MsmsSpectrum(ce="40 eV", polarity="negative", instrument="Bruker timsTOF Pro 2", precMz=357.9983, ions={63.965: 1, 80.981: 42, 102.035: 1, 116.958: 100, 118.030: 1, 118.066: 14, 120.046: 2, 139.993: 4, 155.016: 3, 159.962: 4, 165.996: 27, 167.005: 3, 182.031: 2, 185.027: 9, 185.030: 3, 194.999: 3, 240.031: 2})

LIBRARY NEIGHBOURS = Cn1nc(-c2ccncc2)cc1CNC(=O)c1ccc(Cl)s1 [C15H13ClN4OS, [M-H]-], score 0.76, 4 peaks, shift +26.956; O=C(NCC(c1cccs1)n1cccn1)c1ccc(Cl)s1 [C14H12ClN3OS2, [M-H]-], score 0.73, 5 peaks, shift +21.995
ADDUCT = [M-H]-
CANDIDATE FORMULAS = C14H14ClNO4S2 (+0.8 ppm), C7H9Cl2F2N9S (+2.5 ppm), C13H10ClNO9 (+3.3 ppm), C9H7Cl2F4N7 (-5.7 ppm); 132 CHNOPSFCl formulas within 10 ppm
FORMULA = C14H14ClNO4S2
FRAGMENTS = 185.027 C8H9O3S-; 167.005 C7H5NO2S-; 165.996 C7H4NO2S-; 159.962 C5H3ClNOS-; 118.066 C8H8N-; 116.958 C4H2ClS-; 80.981 C4HS-
SMILES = O=C(NCc1ccc(S(=O)(=O)CCO)cc1)c1ccc(Cl)s1
